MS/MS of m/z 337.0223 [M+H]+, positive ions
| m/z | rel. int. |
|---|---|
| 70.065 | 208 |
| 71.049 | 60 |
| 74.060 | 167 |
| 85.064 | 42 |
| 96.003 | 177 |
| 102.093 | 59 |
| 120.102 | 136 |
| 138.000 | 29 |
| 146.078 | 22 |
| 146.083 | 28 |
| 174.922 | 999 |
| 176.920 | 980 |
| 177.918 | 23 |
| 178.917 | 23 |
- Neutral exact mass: 336.0143
- Candidate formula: C11H17BrN2O3S
- Annotate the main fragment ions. 174.922 C5H4BrS+, 96.003 C5H4S+, 70.065 C4H8N+
- Which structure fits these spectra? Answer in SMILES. COCCC(CO)NC(=O)NCc1ccc(Br)s1
- Name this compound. 1-[(5-bromothiophen-2-yl)methyl]-3-(1-hydroxy-4-methoxybutan-2-yl)urea
- MS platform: Bruker timsTOF Pro 2
- Which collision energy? 40 eV
- Collision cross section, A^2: 166.2
